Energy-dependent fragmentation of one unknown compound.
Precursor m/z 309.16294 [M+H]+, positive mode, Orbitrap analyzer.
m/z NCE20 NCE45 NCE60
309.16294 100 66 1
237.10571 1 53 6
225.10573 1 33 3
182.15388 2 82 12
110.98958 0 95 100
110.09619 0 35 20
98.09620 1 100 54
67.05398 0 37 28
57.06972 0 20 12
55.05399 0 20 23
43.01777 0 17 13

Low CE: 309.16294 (C16H25N2O2S+) most intense. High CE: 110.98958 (C5H3OS+) most intense.
FRAGMENTS	237.10571 C12H17N2OS+, 225.10573 C11H17N2OS+, 182.15388 C11H20NO+, 110.98958 C5H3OS+, 110.09619 C7H12N+, 98.09620 C6H12N+, 67.05398 C5H7+, 57.06972 C4H9+
FORMULA	C16H24N2O2S
SMILES	O=C(NCC1CCN(C2CCOCC2)CC1)c1cccs1
